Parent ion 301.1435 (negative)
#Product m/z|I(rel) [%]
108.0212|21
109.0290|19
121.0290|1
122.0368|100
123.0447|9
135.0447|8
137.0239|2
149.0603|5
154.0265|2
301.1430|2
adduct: [M-H]-
formula: C18H22O4
precursor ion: C18H21O4-
fragments: 149.0603 C9H9O2-, 135.0447 C8H7O2-, 123.0447 C7H7O2-, 122.0368 C7H6O2-, 109.0290 C6H5O2-, 108.0212 C6H4O2-
class: Dibenzylbutane lignans
smiles: CC(Cc1ccc(O)c(O)c1)C(C)Cc1ccc(O)c(O)c1
name: Masoprocol
main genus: Larrea
instrument: Orbitrap ID-X
collision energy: NCE 60%
